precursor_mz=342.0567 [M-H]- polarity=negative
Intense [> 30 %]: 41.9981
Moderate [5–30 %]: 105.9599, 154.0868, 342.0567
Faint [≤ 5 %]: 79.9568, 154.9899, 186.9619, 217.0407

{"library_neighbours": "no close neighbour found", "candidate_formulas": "C19H12F3NS (-0.8 ppm), C15H18ClNO4S (-1.5 ppm), C10H12F3N3O7 (+3.6 ppm); 53 CHNOPSFCl formulas within 5 ppm", "formula": "C15H18ClNO4S", "precursor_ion": "C15H17ClNO4S-", "fragments": "154.0868 C8H12NO2-, 105.9599 CNO3S-, 41.9981 CNO-", "smiles": "CC1(C(=O)NS(=O)(=O)Cc2cccc(Cl)c2)CC2CCC1O2", "instrument": "Orbitrap ID-X", "collision_energy": "NCE 45%"}
